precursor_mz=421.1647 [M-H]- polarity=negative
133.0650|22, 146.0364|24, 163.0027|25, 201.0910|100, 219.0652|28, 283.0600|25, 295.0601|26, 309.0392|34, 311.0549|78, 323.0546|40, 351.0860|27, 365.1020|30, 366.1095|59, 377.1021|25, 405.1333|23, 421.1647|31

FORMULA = C25H26O6
RDBE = 13
SMILES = CC(C)=CCc1cc(-c2cc(=O)c3c(O)cc(O)c(CC=C(C)C)c3o2)cc(O)c1O
NAME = Epimedokoreanin B
INSTRUMENT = Orbitrap ID-X
COLLISION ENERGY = NCE 60%
